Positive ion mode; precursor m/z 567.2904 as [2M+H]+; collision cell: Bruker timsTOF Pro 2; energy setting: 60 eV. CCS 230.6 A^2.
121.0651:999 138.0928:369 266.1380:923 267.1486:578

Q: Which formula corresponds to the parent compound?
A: C14H21NO5
Q: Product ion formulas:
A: 266.1380 C14H20NO4+, 138.0928 C8H12NO+, 121.0651 C8H9O+
Q: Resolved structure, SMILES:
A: CC1OCCOC1C(=O)NC1C2CCC(C2)C1C(=O)O
Q: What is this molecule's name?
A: (1RS,2SR,3RS,4SR)-3-[(2RS&,3RS&)-3-methyl-1,4-dioxane-2-amido]bicyclo[2.2.1]heptane-2-carboxylic acid
